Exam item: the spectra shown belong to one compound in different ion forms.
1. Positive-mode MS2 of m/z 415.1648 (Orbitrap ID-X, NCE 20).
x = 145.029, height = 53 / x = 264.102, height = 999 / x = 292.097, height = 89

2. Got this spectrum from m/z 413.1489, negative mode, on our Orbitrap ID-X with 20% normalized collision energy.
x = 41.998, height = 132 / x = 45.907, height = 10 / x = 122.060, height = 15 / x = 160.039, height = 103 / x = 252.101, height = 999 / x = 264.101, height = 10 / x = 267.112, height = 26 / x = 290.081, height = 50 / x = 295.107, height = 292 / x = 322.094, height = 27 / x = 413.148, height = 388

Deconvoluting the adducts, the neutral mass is 414.1575 from 415.1648 as [M+H]+; 414.1562 from 413.1489 as [M-H]-.
Formula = C25H22N2O4
Fragments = from the [M-H]- precursor, 295.107 C17H15N2O3-, 290.081 C18H12NO3-, 252.101 C16H14NO2-, 160.039 C9H6NO2-, 41.998 CNO-
Smiles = c1c(C(=O)NC(Cc2ccccc2)C(=O)Nc2cccc(OC)c2)oc2ccccc12
Name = EiM08-08779
